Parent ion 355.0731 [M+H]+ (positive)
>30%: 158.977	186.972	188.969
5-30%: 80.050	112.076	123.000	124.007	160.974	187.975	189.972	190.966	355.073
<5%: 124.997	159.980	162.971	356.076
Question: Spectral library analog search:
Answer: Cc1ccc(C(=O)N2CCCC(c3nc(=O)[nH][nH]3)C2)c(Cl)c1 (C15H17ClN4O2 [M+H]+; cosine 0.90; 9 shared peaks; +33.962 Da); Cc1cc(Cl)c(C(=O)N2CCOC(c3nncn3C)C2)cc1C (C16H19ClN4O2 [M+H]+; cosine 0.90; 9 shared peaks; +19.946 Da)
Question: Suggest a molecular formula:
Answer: C15H16Cl2N4O2
Question: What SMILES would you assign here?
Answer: COC1CN(C(=O)c2ccc(C)c(Cl)c2Cl)CC1c1c[nH]nn1
Question: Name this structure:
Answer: 4-[(3S,4S)-1-(2,3-dichloro-4-methylbenzoyl)-4-methoxypyrrolidin-3-yl]-1H-1,2,3-triazole
Question: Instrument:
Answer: Bruker timsTOF Pro 2
Question: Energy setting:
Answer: 20/40/60 eV combined
Question: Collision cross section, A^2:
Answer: 177.4
